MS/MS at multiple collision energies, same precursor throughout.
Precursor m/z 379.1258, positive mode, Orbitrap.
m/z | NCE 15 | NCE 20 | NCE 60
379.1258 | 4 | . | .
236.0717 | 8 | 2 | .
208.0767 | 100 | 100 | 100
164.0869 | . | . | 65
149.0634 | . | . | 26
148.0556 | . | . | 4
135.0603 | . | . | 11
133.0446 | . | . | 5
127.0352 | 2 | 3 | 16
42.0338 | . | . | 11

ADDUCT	[M+H]+
FORMULA	C19H17F3N2O3
SMILES	COC(=O)N1CCc2ccc(F)cc2C1C(=O)NCc1c(F)cccc1F
